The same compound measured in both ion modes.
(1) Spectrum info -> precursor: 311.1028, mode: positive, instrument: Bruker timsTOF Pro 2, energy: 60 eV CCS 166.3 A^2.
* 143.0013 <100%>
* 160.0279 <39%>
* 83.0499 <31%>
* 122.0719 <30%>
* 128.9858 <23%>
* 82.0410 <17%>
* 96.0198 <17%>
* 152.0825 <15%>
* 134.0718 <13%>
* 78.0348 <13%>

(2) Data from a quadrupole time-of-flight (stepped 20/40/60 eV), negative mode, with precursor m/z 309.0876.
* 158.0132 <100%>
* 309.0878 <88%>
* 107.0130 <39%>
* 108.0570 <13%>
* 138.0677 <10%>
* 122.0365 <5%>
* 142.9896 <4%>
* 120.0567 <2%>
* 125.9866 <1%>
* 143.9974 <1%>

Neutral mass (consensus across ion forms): 310.0955 from 311.1028 as [M+H]+; 310.0949 from 309.0876 as [M-H]-
formula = C12H15ClN6O2
fragments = from the [M-H]- precursor, 158.0132 C5H5ClN3O-, 138.0677 C6H8N3O-, 122.0365 C5H4N3O-, 108.0570 C5H6N3-
smiles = c1(OC)ncc(Cl)c(NCC2CCOC2c2ncn[nH]2)n1
name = 5-chloro-2-methoxy-N-{[(2S,3S)-2-(1H-1,2,4-triazol-5-yl)oxolan-3-yl]methyl}pyrimidin-4-amine
